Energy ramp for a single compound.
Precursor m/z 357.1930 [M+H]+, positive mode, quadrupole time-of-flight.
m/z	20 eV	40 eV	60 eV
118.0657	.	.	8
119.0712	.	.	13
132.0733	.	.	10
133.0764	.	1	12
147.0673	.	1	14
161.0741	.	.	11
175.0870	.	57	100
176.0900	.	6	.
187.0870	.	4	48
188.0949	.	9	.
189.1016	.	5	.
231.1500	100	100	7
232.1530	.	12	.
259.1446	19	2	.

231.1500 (C14H19N2O+) is most intense at low collision energy but is overtaken by 175.0870 (C10H11N2O+) at high collision energy.
Major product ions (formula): 259.1446 C15H19N2O2+; 231.1500 C14H19N2O+; 187.0870 C11H11N2O+; 175.0870 C10H11N2O+; 133.0764 C8H9N2+. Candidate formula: C19H24N4O3. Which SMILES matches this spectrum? CCCCC(Nc1ccc2c(c1)NC(=O)CC2)C(=O)Nc1cc(C)on1.
